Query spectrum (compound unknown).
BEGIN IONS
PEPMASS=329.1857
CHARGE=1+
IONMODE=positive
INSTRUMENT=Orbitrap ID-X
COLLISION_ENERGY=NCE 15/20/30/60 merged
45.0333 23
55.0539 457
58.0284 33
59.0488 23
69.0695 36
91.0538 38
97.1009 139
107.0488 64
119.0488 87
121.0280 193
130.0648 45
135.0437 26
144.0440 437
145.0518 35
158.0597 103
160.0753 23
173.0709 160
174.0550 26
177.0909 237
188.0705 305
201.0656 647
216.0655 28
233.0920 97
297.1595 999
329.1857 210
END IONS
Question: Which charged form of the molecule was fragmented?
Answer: [M+H]+
Question: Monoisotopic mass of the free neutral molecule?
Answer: 328.1787
Question: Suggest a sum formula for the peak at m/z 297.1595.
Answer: C18H21N2O2+
Question: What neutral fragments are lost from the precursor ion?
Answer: CH4O (methanol) to 297.1595
Question: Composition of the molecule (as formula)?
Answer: C19H24N2O3
Question: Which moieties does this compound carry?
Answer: ester; amide; methoxy; benzene ring; indole
Question: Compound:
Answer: 1-Cycloheptylcarbamoylmethyl-1H-indole-3-carboxylic acid methyl ester
Question: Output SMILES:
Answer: COC(=O)c1cn(CC(=O)NC2CCCCCC2)c2ccccc12
